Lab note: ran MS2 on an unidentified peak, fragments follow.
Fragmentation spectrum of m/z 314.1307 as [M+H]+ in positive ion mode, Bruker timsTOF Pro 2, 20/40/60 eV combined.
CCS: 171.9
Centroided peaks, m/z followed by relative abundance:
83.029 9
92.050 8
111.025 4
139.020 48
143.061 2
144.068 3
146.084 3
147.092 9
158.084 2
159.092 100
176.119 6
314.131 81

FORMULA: C17H16FN3O2
SMILES: Cc1cccn2cc(CCNC(=O)c3ccc(O)cc3F)nc12
NAME: 2-fluoro-4-hydroxy-N-(2-{8-methylimidazo[1,2-a]pyridin-2-yl}ethyl)benzamide
